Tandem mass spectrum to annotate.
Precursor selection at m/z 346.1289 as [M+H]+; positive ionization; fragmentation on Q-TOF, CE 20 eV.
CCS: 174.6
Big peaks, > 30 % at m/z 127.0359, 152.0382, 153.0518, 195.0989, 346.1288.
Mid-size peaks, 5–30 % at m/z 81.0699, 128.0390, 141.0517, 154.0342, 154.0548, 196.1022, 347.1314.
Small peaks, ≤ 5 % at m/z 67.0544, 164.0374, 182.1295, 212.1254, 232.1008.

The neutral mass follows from [M+H]+ as 346.1289 - 1.0073 = 345.1216 Da.
Formula: C16H21F2NO3S, +1.7 ppm, RDBE 6 (one of 66 candidates at 10 ppm).
Explained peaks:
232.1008 C10H18NO3S+, loss of C6H4F2
195.0989 C12H13F2+, loss of C4H9NO3S
153.0518 C9H7F2+, loss of C7H15NO3S
152.0382 C4H10NO3S+, loss of C12H12F2
141.0517 C8H7F2+, loss of C8H15NO3S
127.0359 C7H5F2+, loss of C9H17NO3S
81.0699 C6H9+, loss of C10H13F2NO3S
67.0544 C5H7+, loss of C11H15F2NO3S
Fragment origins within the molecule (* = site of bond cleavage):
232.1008 *C1(CNC(=O)CS(=O)(=O)CC)CCCC1
195.0989 *CC1(c2c(F)cccc2F)CCCC1
152.0382 *NC(=O)CS(=O)(=O)CC
81.0699 *CC1(*)CCCC1
Formula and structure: C16H21F2NO3S; CCS(=O)(=O)CC(=O)NCC1(c2c(F)cccc2F)CCCC1
